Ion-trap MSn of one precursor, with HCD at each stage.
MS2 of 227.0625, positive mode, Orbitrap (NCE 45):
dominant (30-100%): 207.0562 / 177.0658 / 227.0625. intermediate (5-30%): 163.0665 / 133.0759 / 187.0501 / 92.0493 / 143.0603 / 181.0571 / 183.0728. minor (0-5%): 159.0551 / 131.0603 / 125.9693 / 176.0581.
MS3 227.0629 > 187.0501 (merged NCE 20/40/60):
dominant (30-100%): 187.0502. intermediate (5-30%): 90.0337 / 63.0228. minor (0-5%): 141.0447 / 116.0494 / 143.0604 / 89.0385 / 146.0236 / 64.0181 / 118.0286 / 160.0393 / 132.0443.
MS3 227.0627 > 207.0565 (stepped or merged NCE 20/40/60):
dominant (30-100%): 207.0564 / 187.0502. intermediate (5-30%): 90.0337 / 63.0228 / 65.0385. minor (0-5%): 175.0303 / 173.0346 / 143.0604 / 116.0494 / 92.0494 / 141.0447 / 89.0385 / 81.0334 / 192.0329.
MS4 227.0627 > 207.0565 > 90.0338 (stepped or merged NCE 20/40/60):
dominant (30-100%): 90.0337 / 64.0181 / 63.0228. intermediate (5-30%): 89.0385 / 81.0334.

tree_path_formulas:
C10H9F2N2O2+ -(F2H2)-> C10H7N2O2+
C10H9F2N2O2+ -(FH)-> C10H8FN2O2+
Which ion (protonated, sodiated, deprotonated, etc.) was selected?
[M+H]+
Empirical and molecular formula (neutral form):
C10H8F2N2O2
Report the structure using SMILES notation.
C(=O)(O)c1ccc2c(c1)nc(C(F)F)n2C
